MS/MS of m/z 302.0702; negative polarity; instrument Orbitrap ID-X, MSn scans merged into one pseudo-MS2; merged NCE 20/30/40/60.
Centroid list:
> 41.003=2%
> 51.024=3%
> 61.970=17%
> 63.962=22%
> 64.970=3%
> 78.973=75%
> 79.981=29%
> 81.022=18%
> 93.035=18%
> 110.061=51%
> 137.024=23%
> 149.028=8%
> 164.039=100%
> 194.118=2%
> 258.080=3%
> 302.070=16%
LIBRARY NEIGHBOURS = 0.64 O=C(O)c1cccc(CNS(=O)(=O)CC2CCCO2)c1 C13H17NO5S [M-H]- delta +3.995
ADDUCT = [M-H]-
CANDIDATE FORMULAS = C12H17NO6S (-0.6 ppm), C10H15Cl2N7 (+2.9 ppm), C10H14ClF4N3O (+4.4 ppm); 21 CHNOPSFCl formulas within 5 ppm
FORMULA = C12H17NO6S
SMILES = Cc1oc(CNS(=O)(=O)CC2CCCO2)cc1C(=O)O
